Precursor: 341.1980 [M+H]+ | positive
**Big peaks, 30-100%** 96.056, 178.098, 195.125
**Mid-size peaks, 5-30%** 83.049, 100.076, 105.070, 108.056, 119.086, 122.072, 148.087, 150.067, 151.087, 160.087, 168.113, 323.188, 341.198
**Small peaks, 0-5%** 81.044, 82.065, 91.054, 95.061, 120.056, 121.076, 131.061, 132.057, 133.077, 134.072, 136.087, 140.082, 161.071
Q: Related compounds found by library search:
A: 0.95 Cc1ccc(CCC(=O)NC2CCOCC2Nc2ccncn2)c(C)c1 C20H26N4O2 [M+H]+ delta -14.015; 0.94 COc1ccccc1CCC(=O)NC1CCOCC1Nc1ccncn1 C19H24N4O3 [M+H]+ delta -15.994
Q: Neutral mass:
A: 340.1899
Q: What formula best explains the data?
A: C19H24N4O2
Q: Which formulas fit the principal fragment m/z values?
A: 195.125 C9H15N4O+; 178.098 C9H12N3O+; 96.056 C4H6N3+
Q: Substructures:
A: amide, benzene ring, pyrimidine
Q: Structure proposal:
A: Cc1ccccc1CCC(=O)NC1CCOCC1Nc1ccncn1
Q: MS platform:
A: Bruker timsTOF Pro 2
Q: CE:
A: 40 eV
Q: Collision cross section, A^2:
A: 182.4
